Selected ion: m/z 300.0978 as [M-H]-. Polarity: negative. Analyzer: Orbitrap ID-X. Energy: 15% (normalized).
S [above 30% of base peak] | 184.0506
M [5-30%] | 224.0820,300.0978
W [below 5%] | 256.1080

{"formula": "C15H15N3O4", "rdbe": "10", "smiles": "COCCCn1c(C(=O)O)cc2c(=O)n3ccccc3nc21"}
